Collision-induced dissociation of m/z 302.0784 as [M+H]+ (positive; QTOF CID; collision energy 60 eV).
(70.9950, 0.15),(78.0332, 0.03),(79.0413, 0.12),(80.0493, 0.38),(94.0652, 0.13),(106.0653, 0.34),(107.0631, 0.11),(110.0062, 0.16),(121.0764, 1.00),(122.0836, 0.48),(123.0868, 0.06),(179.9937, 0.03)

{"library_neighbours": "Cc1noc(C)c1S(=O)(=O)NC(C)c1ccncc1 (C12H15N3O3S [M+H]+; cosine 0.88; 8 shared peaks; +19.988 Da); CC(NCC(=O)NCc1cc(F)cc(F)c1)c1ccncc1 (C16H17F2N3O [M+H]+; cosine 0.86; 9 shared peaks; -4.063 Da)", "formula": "C15H15N3S2", "name": "[1-(pyridin-4-yl)ethyl]({[2-(thiophen-2-yl)-1,3-thiazol-4-yl]methyl})amine", "smiles": "CC(NCc1csc(-c2cccs2)n1)c1ccncc1"}
